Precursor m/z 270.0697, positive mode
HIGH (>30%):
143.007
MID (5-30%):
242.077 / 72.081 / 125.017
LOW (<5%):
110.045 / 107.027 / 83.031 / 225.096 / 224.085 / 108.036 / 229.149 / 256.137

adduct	[M+H-H2O]+
neutral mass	287.0724
candidate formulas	C12H7F2N7 (-0.4 ppm), C6H15ClFN7OS (-0.5 ppm), C13H15ClFNO3 (+1.9 ppm), C7H18N3O5PS (+8.7 ppm); 41 CHNOPSFCl formulas within 10 ppm
formula	C13H15ClFNO3
smiles	CC(C)(CNC(=O)Cc1c(F)cccc1Cl)C(=O)O
instrument	Bruker timsTOF Pro 2
collision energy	20/40/60 eV combined
ccs	158.7
